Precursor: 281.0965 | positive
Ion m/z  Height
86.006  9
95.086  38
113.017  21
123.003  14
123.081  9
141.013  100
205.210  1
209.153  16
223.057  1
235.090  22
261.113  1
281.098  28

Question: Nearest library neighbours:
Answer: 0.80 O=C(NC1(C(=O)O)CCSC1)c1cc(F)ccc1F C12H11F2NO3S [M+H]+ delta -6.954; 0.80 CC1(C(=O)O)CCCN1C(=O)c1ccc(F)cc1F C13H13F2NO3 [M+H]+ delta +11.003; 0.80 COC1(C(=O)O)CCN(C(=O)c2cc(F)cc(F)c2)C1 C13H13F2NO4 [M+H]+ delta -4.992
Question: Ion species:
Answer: [M+H-CH3OH]+
Question: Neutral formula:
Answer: C14H20N2O4S
Question: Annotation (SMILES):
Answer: COCc1ncsc1C(=O)NC1(C(=O)O)CCCCCC1
Question: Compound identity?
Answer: 1-[4-(methoxymethyl)-1,3-thiazole-5-amido]cycloheptane-1-carboxylic acid
Question: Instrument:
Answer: Bruker timsTOF Pro 2
Question: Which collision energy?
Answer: 20/40/60 eV combined
Question: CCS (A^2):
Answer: 159.4
